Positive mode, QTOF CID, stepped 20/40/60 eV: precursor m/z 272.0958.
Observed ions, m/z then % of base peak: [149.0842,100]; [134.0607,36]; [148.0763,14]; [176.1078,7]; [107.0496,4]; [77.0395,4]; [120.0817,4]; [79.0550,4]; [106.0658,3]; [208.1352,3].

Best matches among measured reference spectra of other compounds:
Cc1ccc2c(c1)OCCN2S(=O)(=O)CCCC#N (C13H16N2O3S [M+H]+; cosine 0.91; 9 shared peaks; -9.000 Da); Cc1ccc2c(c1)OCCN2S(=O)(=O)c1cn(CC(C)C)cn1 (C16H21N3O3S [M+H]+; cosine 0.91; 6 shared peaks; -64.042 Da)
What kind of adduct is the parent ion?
[M+H]+
Candidate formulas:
C13H13N5S (-2.4 ppm), C12H17NO4S (+2.6 ppm), C9H16ClF2N3O2 (-5.1 ppm), C12H18ClN3S (-9.1 ppm); 22 CHNOPSFCl formulas within 10 ppm
What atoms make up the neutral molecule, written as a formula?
C12H17NO4S
Product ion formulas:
149.0842 C9H11NO+, 148.0763 C9H10NO+, 134.0607 C8H8NO+, 120.0817 C8H10N+, 107.0496 C7H7O+, 79.0550 C6H7+, 77.0395 C6H5+
RDB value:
5
Functional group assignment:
methoxy, aniline nitrogen, sulfonamide, benzene ring
Any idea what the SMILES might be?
COCCS(=O)(=O)N1CCOc2cc(C)ccc21
